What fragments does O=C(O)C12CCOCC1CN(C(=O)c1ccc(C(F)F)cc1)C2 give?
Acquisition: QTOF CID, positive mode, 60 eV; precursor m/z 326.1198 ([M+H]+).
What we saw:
mz,intensity,formula
77.039,21,
101.020,53,
107.030,37,
127.036,999,C7H5F2+
155.032,248,C7H7O4+
